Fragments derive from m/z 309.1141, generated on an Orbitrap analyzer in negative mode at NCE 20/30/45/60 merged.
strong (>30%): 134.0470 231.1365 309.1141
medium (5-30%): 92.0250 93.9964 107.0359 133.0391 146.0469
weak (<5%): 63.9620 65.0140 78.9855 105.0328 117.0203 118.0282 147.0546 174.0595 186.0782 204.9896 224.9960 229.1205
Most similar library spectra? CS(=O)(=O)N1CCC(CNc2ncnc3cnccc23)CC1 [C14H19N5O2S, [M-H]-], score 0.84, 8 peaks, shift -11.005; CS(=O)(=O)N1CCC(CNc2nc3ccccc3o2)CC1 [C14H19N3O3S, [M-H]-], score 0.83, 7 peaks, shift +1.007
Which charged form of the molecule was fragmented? [M-H]-
MolecularFormula: C12H18N6O2S
Single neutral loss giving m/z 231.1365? CH2O2S
Detected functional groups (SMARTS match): sulfonamide, piperidine, pyrazole, pyrimidine
Assigned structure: CS(=O)(=O)N1CCC(CNc2ncnc3[nH]ncc23)CC1
